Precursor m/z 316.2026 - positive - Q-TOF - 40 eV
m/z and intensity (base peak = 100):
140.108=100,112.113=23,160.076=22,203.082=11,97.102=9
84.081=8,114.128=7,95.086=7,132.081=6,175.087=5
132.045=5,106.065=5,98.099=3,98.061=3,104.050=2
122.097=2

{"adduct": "[M+H]+", "formula": "C18H25N3O2", "smiles": "CCC1CCCCN1C(=O)NC1CCN(c2ccccc2)C1=O", "name": "2-ethyl-N-(2-oxo-1-phenylpyrrolidin-3-yl)piperidine-1-carboxamide"}
